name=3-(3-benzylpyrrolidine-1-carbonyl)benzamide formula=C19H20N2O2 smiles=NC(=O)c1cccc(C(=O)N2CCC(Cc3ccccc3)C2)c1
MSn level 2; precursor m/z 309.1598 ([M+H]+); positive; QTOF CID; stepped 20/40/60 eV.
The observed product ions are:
75.0239 7 C6H3+
77.0391 2 C6H5+
91.0550 14 C7H7+
92.0505 18 C6H6N+
103.0185 15 C7H3O+
105.0341 5 C7H5O+
115.0551 2 C9H7+
117.0705 6 C9H9+
120.0449 16 C7H6NO+
133.0294 2 C8H5O2+
134.0604 2 C8H8NO+
145.1011 2 C11H13+
148.0397 81 C8H6NO2+
309.1601 100 C19H21N2O2+
Collision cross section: 174.5
